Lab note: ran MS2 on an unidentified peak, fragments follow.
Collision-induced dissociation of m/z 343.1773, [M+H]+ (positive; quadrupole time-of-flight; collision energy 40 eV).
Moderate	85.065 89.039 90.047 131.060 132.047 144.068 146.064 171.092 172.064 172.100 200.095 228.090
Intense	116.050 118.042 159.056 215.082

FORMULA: C18H22N4O3
SMILES: COC1(c2noc(-c3ccc(CN4CCNC(=O)C4)cc3)n2)CCC1
